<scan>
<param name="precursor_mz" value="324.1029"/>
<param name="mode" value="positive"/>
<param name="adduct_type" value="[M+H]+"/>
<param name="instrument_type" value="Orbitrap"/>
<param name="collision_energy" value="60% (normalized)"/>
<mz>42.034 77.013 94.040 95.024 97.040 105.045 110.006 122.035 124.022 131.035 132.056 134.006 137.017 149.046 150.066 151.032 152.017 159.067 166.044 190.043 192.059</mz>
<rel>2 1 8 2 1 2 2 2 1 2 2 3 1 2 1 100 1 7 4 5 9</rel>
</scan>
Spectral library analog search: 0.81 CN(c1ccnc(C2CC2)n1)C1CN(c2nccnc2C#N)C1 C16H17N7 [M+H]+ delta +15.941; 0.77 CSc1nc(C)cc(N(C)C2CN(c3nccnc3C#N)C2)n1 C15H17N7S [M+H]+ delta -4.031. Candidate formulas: C15H13N7S (+1.0 ppm), C9H20F3N3O2S2 (+2.2 ppm), C10H17N3O9 (-2.6 ppm); 33 CHNOPSFCl formulas within 5 ppm. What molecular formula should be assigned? C15H13N7S. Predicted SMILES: CN(c1ncnc2ccsc12)C1CN(c2nccnc2C#N)C1.
